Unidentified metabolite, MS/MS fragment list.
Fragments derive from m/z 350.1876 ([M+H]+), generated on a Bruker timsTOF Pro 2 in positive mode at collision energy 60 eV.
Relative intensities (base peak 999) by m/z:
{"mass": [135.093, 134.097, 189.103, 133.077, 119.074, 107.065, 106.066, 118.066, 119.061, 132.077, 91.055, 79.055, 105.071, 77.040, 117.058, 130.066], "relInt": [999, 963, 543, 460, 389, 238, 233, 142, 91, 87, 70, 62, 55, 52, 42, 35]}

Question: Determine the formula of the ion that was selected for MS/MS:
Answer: C21H24N3O2+
Question: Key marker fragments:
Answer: 91.055 = benzyl/tropylium; 77.040 = phenyl
Question: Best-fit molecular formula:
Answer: C21H23N3O2
Question: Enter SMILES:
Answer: c1cc(CC)ccc1N1CC(C(=O)N2CCCc3ncccc32)CC1=O
